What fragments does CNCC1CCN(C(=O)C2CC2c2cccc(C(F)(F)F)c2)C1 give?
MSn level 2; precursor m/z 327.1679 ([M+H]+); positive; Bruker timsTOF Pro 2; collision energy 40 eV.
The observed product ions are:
84.0812;27
115.1237;29
116.0625;4
127.0552;18
144.0579;56
145.0459;4
159.0424;3
165.0522;35
185.0581;32
193.0468;100
195.0429;53
213.0529;77
223.0487;23
